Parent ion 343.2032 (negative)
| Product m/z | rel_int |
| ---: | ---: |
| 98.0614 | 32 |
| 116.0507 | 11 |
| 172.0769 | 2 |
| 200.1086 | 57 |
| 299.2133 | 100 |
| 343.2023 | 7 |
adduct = [M-H]-
neutral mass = 344.2100
candidate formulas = C20H28N2O3 (+1.4 ppm), C14H30F2N2O5 (-5.2 ppm), C18H25FN6 (-5.8 ppm), C12H29FN4O6 (+9.8 ppm), C17H29F5O (-9.8 ppm); 27 CHNOPSFCl formulas within 10 ppm
formula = C20H28N2O3
neutral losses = CO2 (carbon dioxide) to 299.2133
groups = carboxylic acid, amide, tertiary amine, benzene ring, piperidine
smiles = CC1CCCCN1Cc1ccccc1CNC(=O)C1(C(=O)O)CCC1
name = 1-[({2-[(2-methylpiperidin-1-yl)methyl]phenyl}methyl)carbamoyl]cyclobutane-1-carboxylic acid
instrument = Bruker timsTOF Pro 2
collision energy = stepped 20/40/60 eV
ccs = 189.4
